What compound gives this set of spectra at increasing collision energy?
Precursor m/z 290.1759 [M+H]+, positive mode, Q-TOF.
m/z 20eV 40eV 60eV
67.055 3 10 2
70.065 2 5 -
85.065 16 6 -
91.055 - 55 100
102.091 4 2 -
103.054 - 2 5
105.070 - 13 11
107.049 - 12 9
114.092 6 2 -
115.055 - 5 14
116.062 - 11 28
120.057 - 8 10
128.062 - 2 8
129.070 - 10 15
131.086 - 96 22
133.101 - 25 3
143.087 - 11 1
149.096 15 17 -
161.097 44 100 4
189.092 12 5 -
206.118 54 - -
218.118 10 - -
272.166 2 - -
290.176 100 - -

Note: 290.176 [C17H24NO3+] is the top peak at low CE, replaced by 91.055 [C7H7+] once the energy is high.
Fragments	206.118 C12H16NO2+; 189.092 C12H13O2+; 161.097 C11H13O+; 149.096 C10H13O+; 143.087 C11H11+; 133.101 C10H13+; 131.086 C10H11+; 129.070 C10H9+
Formula	C17H23NO3
Name	N-(oxan-4-yl)-2-(5,6,7,8-tetrahydronaphthalen-2-yloxy)acetamide
Smiles	O=C(COc1ccc2c(c1)CCCC2)NC1CCOCC1
